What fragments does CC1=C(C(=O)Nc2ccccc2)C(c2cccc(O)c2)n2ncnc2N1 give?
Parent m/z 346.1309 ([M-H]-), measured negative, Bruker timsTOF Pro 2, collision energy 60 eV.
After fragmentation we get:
[143.050] 100 C10H7O-; [83.037] 72 C2H3N4-; [133.053] 32 C6H5N4-; [251.059] 22 C13H7N4O2-; [142.041] 15 C8H4N3-; [107.037] 10; [253.071] 8; [115.056] 7 C9H7-
Collision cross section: 184.4
